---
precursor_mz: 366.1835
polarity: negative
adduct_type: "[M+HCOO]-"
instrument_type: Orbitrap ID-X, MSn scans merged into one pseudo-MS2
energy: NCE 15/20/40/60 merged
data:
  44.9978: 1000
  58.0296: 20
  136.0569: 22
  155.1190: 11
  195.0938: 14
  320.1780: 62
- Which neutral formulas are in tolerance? C17H24FN3O2 (+0.1 ppm), C18H28NO2P (-1.5 ppm), C19H28ClNO (-2.0 ppm), C20H23N3O (+3.7 ppm), C12H24F5N3O (+4.2 ppm); 9 CHNOPSFCl formulas within 5 ppm
- Identify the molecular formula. C17H24FN3O2
- Annotated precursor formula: C18H25FN3O4-
- Assign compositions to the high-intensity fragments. 320.1780 C17H23FN3O2-
- Suggested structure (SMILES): CC(=O)N1CCC(CN(C)C(=O)NCc2ccc(F)c(C)c2)C1
